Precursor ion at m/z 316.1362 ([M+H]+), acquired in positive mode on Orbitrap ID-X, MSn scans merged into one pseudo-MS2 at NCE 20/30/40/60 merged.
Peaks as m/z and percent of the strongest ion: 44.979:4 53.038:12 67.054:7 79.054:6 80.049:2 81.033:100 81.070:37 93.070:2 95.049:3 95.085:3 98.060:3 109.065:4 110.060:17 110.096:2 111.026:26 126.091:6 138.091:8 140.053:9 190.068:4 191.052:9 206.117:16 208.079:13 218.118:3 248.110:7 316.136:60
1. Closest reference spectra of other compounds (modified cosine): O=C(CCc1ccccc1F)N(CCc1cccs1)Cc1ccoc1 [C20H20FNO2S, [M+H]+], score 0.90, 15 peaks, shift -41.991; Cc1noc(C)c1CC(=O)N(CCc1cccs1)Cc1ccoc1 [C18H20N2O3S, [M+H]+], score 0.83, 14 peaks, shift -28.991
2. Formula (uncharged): C18H21NO2S
3. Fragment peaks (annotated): 208.079 C11H14NOS+; 206.117 C12H16NO2+; 191.052 C11H11OS+; 111.026 C6H7S+; 110.060 C6H8NO+; 81.070 C6H9+; 81.033 C5H5O+; 53.038 C4H5+
4. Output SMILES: O=C(C1CC=CCC1)N(CCc1cccs1)Cc1ccoc1
